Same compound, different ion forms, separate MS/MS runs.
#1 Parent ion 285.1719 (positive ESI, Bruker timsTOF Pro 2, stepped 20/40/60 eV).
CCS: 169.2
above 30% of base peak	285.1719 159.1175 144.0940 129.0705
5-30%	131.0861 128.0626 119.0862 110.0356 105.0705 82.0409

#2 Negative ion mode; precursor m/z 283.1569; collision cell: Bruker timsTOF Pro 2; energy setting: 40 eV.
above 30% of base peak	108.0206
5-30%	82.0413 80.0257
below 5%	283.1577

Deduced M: 284.1646 from 285.1719 as [M+H]+, 284.1642 from 283.1569 as [M-H]-.
1. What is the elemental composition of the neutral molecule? C16H20N4O
2. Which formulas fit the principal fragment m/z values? from the [M-H]- precursor, 108.0206 C4H2N3O-; 82.0413 C3H4N3-; 80.0257 C3H2N3-
3. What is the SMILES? Cc1ccc(C2CCCN2C(=O)Cc2nc[nH]n2)cc1C
